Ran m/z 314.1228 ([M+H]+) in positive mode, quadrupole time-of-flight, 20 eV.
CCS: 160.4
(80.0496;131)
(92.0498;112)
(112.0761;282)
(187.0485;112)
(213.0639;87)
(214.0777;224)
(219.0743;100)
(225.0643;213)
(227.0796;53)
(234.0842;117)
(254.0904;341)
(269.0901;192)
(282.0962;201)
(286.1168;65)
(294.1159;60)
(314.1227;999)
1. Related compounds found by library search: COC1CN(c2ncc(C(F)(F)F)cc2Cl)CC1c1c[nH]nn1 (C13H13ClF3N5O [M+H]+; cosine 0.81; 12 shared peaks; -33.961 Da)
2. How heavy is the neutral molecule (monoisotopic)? 313.1150
3. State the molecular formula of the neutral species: C13H14F3N5O
4. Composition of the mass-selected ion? C13H15F3N5O+
5. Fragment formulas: 282.0962 C12H11F3N5+; 225.0643 C11H8F3N2+; 80.0496 C5H6N+
6. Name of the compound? 2-[(3S,4S)-3-methoxy-4-(1H-1,2,3-triazol-4-yl)pyrrolidin-1-yl]-3-(trifluoromethyl)pyridine
7. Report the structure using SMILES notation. COC1CN(c2ncccc2C(F)(F)F)CC1c1c[nH]nn1
